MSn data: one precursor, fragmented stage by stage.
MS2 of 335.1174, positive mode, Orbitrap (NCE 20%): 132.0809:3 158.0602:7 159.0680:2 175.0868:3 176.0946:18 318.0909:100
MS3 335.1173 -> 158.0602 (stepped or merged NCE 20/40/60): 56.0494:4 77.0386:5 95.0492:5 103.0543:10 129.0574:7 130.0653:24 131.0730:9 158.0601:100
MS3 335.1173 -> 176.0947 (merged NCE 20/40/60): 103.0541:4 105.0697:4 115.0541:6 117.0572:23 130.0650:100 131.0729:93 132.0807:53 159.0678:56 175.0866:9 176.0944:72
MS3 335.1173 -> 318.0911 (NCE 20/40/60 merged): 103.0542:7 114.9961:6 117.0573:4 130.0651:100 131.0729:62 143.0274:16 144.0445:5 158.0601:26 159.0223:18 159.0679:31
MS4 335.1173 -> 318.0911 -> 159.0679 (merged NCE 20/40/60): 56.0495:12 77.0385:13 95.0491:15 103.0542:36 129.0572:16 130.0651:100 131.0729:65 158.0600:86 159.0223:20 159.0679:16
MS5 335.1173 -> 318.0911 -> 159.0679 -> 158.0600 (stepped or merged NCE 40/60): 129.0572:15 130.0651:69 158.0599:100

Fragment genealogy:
C15H19N4O3S+ -(C5H11N3O2S)-> C10H8NO+
C15H19N4O3S+ -(C5H7N2O2S)-> C10H12N2O+
C15H19N4O3S+ -(H3N)-> C15H16N3O3S+ -(C5H7N2O2S)-> C10H9NO+ -(H)-> C10H8NO+
1. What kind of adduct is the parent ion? [M+H]+
2. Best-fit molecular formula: C15H18N4O3S
3. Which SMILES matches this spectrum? C(C)n1cc(S(=O)(=O)N2CCCc3c(C(N)=O)cccc32)cn1
4. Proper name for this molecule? 1-[(1-ethyl-1H-pyrazol-4-yl)sulfonyl]-1,2,3,4-tetrahydroquinoline-5-carboxamide
